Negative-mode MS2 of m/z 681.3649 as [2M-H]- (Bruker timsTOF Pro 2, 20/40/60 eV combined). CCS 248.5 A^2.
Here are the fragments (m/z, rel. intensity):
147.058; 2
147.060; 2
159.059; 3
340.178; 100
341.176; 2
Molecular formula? C18H23N5O2. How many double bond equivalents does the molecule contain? 10. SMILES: C(CNC(=O)CCc1c(C)[nH]c(=O)c(C#N)c1C)Cn1ccnc1C. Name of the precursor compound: 3-(5-cyano-2,4-dimethyl-6-oxo-1,6-dihydropyridin-3-yl)-N-[3-(2-methyl-1H-imidazol-1-yl)propyl]propanamide.
